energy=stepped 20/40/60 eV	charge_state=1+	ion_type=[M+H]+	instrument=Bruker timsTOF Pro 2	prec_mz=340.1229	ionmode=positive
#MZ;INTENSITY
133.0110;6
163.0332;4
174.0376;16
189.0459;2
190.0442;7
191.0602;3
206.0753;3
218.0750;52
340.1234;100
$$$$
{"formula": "C17H17N5OS", "groups": "thiophene; pyrimidine", "smiles": "C1CCc2c(sc3ncnc(N4CCc5c(nc[nH]c5=O)C4)c23)C1"}
